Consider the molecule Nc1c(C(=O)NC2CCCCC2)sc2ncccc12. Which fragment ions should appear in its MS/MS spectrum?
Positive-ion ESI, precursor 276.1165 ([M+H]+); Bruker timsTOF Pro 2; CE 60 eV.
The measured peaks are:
1) 78.034 (0.09)
2) 103.030 (0.04)
3) 105.046 (1.00)
4) 106.996 (0.03)
5) 122.007 (0.13)
6) 124.023 (0.09)
7) 134.007 (0.09)
8) 147.002 (0.16)
9) 149.018 (0.60)
10) 151.034 (0.02)
11) 177.013 (0.08)
CCS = 170.6
